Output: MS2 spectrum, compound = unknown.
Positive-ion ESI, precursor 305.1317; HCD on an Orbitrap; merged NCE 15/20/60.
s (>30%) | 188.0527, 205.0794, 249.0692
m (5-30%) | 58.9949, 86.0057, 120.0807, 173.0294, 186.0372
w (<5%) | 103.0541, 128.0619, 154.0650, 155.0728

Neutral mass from [M+H]+: 305.1317 - 1.0073 = 304.1244 Da.
Only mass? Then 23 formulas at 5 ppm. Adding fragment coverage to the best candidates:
C16H20N2O2S -0.4 ppm, 100%
C10H19F3N2O5 -0.6 ppm, 84%
C7H22FN6O2PS -0.8 ppm, 93%
C9H17FN8OS +4.7 ppm, 79%
Scoring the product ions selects C16H20N2O2S (mass error -0.4 ppm, RDBE 8).
How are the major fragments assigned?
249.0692 C12H13N2O2S+, loss of butene (C4H8)
205.0794 C11H13N2S+, loss of a Boc group, as isobutene + CO2 (C5H8O2)
188.0527 C11H10NS+, loss of C5H11NO2
120.0807 C8H10N+, loss of C8H11NO2S
86.0057 C3H4NS+, loss of C13H17NO2
What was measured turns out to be CC(C)(C)OC(=O)NC(Cc1ccccc1)c1nccs1, i.e. C16H20N2O2S.
